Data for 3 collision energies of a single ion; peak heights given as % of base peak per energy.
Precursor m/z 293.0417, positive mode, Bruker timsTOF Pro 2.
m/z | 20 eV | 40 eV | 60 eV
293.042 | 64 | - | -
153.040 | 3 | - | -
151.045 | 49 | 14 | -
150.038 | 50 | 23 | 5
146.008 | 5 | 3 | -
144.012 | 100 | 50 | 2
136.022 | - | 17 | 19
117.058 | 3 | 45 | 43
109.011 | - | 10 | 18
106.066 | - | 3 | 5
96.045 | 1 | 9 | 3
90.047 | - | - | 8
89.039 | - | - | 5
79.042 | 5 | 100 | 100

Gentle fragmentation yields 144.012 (C5H6NO2S+) as the main ion, while stronger fragmentation makes 79.042 (C5H5N+) the main ion.
Adduct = [M+H]+
Formula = C13H12N2O2S2
Smiles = c1ccncc1S(=O)(=O)N1CCSc2ccccc21
